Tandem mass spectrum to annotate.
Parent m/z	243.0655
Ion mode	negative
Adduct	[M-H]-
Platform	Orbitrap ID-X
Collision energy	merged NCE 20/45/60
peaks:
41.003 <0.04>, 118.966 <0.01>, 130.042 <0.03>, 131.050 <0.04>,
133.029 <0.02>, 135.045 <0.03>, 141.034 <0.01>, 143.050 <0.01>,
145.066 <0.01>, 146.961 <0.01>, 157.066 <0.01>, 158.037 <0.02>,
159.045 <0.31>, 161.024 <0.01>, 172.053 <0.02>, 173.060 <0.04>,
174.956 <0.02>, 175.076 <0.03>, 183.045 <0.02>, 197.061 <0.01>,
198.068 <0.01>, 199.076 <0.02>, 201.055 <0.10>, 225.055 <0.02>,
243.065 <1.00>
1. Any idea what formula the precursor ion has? C14H11O4-
2. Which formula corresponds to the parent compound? C14H12O4
3. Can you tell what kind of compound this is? Phenylpropanoids and polyketides > Stilbenes
4. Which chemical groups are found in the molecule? phenol, benzene ring
5. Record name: piceatannol
6. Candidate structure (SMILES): Oc1cc(O)cc(C=Cc2ccc(O)c(O)c2)c1
7. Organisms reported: Rheum rhaponticum, Rheum rhabarbarum and others
